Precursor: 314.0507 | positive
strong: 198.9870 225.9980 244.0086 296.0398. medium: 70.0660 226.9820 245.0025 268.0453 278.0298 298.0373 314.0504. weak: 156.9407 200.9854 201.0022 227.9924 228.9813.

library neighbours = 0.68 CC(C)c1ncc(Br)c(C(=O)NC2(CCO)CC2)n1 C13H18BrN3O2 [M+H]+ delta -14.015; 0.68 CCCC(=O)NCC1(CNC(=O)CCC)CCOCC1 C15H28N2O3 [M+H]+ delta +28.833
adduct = [M+H]+
neutral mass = 313.0426
formula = C12H16BrN3O2
fragments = 296.0398 C12H15BrN3O+, 278.0298 C12H13BrN3+, 268.0453 C11H15BrN3+, 244.0086 C8H11BrN3O+, 226.9820 C8H8BrN2O+, 225.9980 C8H9BrN3+, 198.9870 C7H8BrN2+, 70.0660 C4H8N+
groups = amide, alcohol, pyrimidine, aryl bromide
smiles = C=CC(CO)NC(=O)c1nc(C(C)C)ncc1Br
instrument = Bruker timsTOF Pro 2
collision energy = 20 eV
ccs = 162.7
